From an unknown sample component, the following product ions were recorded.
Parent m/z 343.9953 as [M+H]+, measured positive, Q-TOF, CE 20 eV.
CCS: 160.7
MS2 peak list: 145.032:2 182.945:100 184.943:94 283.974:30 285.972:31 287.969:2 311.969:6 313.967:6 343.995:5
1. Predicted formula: C13H14BrNO3S
2. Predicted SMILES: COC(=O)C1(NC(=O)c2ccccc2Br)CCSC1
